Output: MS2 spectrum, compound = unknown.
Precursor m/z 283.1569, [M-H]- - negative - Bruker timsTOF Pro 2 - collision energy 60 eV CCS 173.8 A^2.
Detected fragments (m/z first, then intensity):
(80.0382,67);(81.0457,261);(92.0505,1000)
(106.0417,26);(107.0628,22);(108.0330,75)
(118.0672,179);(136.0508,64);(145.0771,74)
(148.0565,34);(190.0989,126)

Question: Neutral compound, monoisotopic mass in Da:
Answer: 284.1637
Question: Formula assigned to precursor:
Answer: C16H19N4O-
Question: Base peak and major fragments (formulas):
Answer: 190.0989 C10H12N3O-, 145.0771 C9H9N2-, 136.0508 C6H6N3O-, 118.0672 C8H8N-, 108.0330 C5H4N2O-, 92.0505 C6H6N-, 81.0457 C4H5N2-, 80.0382 C4H4N2-
Question: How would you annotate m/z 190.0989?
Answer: C10H12N3O-
Question: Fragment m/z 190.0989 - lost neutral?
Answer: C6H7N
Question: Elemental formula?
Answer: C16H20N4O
Question: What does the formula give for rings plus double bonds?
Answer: 9
Question: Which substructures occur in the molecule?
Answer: amide; aniline nitrogen; benzene ring; piperidine; pyrazole
Question: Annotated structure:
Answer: Cc1[nH]ncc1C(=O)N1CCCC(Nc2ccccc2)C1
